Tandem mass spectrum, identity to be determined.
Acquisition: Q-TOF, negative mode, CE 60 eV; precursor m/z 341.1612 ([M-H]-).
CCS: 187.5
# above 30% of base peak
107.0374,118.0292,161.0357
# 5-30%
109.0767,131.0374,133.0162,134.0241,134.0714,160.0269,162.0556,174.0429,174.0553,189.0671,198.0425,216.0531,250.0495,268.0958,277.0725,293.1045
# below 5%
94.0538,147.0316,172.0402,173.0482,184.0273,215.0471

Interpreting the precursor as [M-H]- gives M = 341.1612 + 1.0073, i.e. 342.1685 Da.
Mass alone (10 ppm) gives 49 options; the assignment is C18H22N4O3, error -2.1 ppm, RDBE 10.
Candidate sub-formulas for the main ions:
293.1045 C16H13N4O2-, loss of C2H8O
216.0531 C11H8N2O3-, loss of C7H13N2
189.0671 C10H9N2O2-, loss of C8H12N2O
174.0553 C10H8NO2-, loss of C8H13N3O
174.0429 C9H6N2O2-, loss of C9H15N2O
162.0556 C9H8NO2-, loss of C9H13N3O
161.0357 C8H5N2O2-, loss of C10H16N2O
118.0292 C7H4NO-, loss of C11H17N3O2
109.0767 C6H9N2-, loss of C12H12N2O3
Pieces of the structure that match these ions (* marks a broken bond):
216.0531 *Oc1ccc(NC(*)=O)c(C(=O)NC2CC2)c1
189.0671 *Nc1ccc(O*)cc1C(=O)NC1CC1
174.0553 *Oc1ccc(*)c(C(=O)NC2CC2)c1
161.0357 *NC(=O)c1cc(OC)ccc1N*
Compound: N-[2-(cyclopropylcarbamoyl)-4-methoxyphenyl]-5-(propan-2-yl)-1H-pyrazole-3-carboxamide. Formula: C18H22N4O3. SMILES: COc1ccc(NC(=O)c2cc(C(C)C)[nH]n2)c(C(=O)NC2CC2)c1.
